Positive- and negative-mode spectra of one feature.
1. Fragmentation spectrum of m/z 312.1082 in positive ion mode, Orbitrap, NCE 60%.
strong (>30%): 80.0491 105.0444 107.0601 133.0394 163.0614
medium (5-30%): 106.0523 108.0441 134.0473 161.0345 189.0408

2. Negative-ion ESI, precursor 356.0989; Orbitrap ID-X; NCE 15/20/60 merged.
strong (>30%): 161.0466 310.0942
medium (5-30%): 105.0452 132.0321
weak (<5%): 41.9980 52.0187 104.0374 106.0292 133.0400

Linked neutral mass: 311.1009 from 312.1082 as [M+H]+; 311.1007 from 356.0989 as [M+HCOO]-
Question: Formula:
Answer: C15H13N5O3
Question: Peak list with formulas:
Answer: from the [M+HCOO]- precursor, 310.0942 C15H12N5O3-, 161.0466 C7H5N4O-, 133.0400 C7H5N2O-, 105.0452 C6H5N2-
Question: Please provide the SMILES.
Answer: COc1ccc(NC(=O)Nc2ccc3[nH]nnc(=O)c3c2)cc1
